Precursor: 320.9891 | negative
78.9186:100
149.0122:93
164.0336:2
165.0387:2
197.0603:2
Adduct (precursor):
[M-H]-
Neutral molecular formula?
C13H11BrN2O3
Formula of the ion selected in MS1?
C13H10BrN2O3-
Identify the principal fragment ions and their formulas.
149.0122 C7H3NO3-; 78.9186 Br-
Resolved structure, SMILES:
COc1ccc(O)c(NC(=O)c2ncccc2Br)c1
Instrument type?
Bruker timsTOF Pro 2
Which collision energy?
40 eV
Collision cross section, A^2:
164.6
